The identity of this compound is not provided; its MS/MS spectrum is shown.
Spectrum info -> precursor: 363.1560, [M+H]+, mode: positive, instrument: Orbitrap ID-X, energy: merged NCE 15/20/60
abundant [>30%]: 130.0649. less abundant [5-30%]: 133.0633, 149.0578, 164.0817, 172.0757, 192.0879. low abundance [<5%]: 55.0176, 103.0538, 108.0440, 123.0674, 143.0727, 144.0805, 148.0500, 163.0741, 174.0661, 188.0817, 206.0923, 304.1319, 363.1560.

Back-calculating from [M+H]+, 363.1560 - 1.0073 yields a neutral mass of 362.1487 Da.
Note: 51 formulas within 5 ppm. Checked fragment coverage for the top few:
C19H18N6O2 -1.1 ppm, 100%
C10H20FN10O2P -1.4 ppm, 100%
C11H20ClFN10O -1.9 ppm, 100%
C16H19FN6O3 -4.3 ppm, 100%
Parsimony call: C19H18N6O2 (-1.1 ppm, RDBE 14) beats C16H19FN6O3, which covers the fragments equally but needs more heteroatom kinds.
Interpreting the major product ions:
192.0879 C8H10N5O+, loss of C11H9NO
172.0757 C11H10NO+, loss of C8H9N5O
144.0805 C10H10N+, loss of C9H9N5O2
130.0649 C9H8N+, loss of C10H11N5O2; indolylmethyl (quinolinium)
55.0176 C3H3O+, loss of C16H16N6O
Structural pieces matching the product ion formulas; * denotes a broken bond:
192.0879 *Nc1ccc(OC)c(-n2cnnn2)c1
172.0757 *C(=O)CCc1c[nH]c2ccccc12
144.0805 *CCc1c[nH]c2ccccc12
130.0649 *Cc1c[nH]c2ccccc12
All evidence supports C19H18N6O2 with the connectivity COc1ccc(NC(=O)CCc2c[nH]c3ccccc23)cc1-n1cnnn1.
